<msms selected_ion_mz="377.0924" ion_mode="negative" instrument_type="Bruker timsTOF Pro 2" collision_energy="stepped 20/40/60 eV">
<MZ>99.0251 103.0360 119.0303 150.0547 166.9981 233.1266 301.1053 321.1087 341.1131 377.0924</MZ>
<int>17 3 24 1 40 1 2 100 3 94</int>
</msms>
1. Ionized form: [M+Cl]-
2. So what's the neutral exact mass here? 342.1225
3. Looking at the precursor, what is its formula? C13H21ClF3N2O3S-
4. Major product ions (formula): 341.1131 C13H20F3N2O3S-, 321.1087 C13H19F2N2O3S-, 166.9981 C5H5F2O2S-
5. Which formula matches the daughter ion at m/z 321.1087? C13H19F2N2O3S-
6. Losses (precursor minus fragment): ClH (hydrogen chloride) to 341.1131
7. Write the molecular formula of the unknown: C13H21F3N2O3S
8. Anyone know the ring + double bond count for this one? 3
9. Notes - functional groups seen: amide, sulfone, tertiary amine, trifluoromethyl
10. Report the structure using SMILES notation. CCN(CCNC(=O)C1CS(=O)(=O)CC1C(F)(F)F)C1CC1
